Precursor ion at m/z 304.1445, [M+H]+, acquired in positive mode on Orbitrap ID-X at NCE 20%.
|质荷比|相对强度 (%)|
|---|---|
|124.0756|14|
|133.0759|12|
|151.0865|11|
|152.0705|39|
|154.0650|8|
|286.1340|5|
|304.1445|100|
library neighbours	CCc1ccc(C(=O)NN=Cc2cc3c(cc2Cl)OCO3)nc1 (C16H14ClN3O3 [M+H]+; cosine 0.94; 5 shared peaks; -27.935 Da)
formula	C19H17N3O
precursor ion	C19H18N3O+
fragments	154.0650 C11H8N+, 151.0865 C8H11N2O+, 133.0759 C8H9N2+
smiles	CCc1ccc(C(=O)NN=Cc2ccc3ccccc3c2)nc1
